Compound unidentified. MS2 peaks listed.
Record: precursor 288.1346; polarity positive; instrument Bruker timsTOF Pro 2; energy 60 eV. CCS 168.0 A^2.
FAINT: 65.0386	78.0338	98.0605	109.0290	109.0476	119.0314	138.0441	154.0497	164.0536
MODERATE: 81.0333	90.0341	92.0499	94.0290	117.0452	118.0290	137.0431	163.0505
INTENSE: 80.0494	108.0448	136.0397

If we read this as [M+H]+, the neutral should be 288.1346 - 1.0073 = 287.1273 Da.
The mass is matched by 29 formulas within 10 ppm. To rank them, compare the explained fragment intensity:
C9H18N7O2P +4.8 ppm, 94%
C15H17N3O3 +1.2 ppm, 93%
C8H14FN9O2 +6.5 ppm, 93%
C12H18FN3O4 -2.8 ppm, 86%
C10H18ClN7O +4.1 ppm, 86%
Equal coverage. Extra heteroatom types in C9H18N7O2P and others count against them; C15H17N3O3 stands (+1.2 ppm, RDBE 9).
Subformula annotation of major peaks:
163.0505 C8H7N2O2+, loss of C7H11NO
136.0397 C7H6NO2+, loss of C8H12N2O
118.0290 C7H4NO+, loss of C8H14N2O2
108.0448 C6H6NO+, loss of C9H12N2O2
90.0341 C6H4N+, loss of C9H14N2O3
81.0333 C5H5O+, loss of C10H13N3O2
80.0494 C5H6N+, loss of C10H12N2O3
Record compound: (1-ethyl-5-oxopyrrolidin-3-yl)methyl imidazo[1,5-a]pyridine-7-carboxylate [C15H17N3O3] CCN1CC(COC(=O)c2ccn3cncc3c2)CC1=O
